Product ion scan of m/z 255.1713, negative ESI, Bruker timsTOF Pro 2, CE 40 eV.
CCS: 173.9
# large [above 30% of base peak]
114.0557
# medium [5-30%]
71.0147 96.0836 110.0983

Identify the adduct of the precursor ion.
[M-H]-
Candidate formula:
C13H24N2O3
Annotate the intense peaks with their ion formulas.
114.0557 C5H8NO2-, 110.0983 C7H12N-, 96.0836 C6H10N-, 71.0147 C3H3O2-
Enter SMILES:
CC(C(=O)O)N(C)CC(=O)N1C(C)CCCC1C
